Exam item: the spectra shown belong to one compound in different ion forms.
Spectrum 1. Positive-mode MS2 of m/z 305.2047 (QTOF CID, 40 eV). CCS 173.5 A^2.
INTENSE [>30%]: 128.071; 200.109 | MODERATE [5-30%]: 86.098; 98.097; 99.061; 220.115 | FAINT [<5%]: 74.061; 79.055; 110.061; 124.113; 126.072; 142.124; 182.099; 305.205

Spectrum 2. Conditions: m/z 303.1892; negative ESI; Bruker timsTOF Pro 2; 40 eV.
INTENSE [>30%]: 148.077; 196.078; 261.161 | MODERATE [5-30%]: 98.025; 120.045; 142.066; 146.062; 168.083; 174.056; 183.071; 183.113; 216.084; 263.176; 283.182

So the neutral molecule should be 304.1974 from 305.2047 as [M+H]+, 304.1965 from 303.1892 as [M-H]-.
1. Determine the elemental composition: C15H26F2N2O2
2. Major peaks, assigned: from the [M+H]+ precursor, 220.115 C10H16F2NO2+; 200.109 C10H15FNO2+; 128.071 C6H10NO2+; 99.061 C6H8F+; 98.097 C6H12N+
3. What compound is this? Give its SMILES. O=C(NC(CO)CN1CCCCC1)C1CCC(F)(F)CC1
